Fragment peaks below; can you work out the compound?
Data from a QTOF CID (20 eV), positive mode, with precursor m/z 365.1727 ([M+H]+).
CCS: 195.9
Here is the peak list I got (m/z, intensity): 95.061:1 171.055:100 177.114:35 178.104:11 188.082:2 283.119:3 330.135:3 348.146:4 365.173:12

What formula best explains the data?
C19H20N6O2
Structural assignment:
Cn1nccc1C1NC(=O)CCC1NC(=O)c1ccc(-n2cccn2)cc1
